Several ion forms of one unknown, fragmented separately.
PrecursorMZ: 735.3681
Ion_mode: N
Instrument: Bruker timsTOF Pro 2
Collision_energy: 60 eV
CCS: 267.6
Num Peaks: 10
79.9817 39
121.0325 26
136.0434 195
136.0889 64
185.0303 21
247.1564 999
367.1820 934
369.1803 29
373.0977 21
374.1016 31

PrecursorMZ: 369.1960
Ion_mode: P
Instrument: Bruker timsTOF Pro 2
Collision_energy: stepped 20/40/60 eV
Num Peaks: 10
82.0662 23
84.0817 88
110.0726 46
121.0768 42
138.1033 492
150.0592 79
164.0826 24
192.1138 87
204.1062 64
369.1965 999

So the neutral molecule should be 368.1877 from 735.3681 as [2M-H]-, 368.1887 from 369.1960 as [M+H]+.
formula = C17H28N4O3S
fragments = from the [2M-H]- precursor, 247.1564 C13H19N4O-; 136.0889 C7H10N3-; 136.0434 C4H10NO2S-; 79.9817 H2NO2S-
name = 1-(butane-1-sulfonyl)-N-{2-methyl-2H,4H,5H,6H-cyclopenta[c]pyrazol-3-yl}piperidine-4-carboxamide
smiles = CCCCS(=O)(=O)N1CCC(C(=O)Nc2c3c(nn2C)CCC3)CC1
